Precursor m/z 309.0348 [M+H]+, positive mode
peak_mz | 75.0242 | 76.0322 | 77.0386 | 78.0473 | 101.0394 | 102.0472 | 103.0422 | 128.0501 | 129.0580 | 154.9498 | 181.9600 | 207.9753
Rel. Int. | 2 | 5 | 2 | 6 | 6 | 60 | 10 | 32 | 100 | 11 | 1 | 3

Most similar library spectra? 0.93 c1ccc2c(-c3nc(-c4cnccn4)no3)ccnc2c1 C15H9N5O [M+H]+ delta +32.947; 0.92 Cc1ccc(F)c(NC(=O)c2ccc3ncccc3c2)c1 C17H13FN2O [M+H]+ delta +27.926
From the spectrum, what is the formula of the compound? C12H13BrN4O
Telltale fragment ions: 77.0386 = phenyl
Ring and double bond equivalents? 8
Report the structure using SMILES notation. N(C)(Cc1cn(-c2ccc(Br)cc2)nn1)C(C)=O
Instrument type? Bruker timsTOF Pro 2
Collision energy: 60 eV
Collision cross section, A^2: 162.6
